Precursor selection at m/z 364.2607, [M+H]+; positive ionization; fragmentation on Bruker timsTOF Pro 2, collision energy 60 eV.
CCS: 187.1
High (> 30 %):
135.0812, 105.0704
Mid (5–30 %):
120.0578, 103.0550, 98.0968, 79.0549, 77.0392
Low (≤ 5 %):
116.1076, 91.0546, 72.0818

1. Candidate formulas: C19H38ClNO3 (-1.6 ppm), C20H33N3O3 (+3.4 ppm), C18H30FN7 (-3.4 ppm), C20H33F4N (-4.1 ppm), C20H36ClF2N (+8.2 ppm); 16 CHNOPSFCl formulas within 10 ppm
2. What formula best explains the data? C20H33N3O3
3. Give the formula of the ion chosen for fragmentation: C20H34N3O3+
4. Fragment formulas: 135.0812 C9H11O+, 105.0704 C8H9+, 103.0550 C8H7+, 98.0968 C6H12N+, 79.0549 C6H7+
5. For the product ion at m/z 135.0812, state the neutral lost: C11H23N3O2
6. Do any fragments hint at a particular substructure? 91.0546 = benzyl/tropylium; 77.0392 = phenyl
7. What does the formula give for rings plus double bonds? 6
8. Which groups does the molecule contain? methoxy; tertiary amine; urea; benzene ring; morpholine
9. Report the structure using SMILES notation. COc1ccccc1CCNC(=O)NCC(C)(C)N1CC(C)OC(C)C1
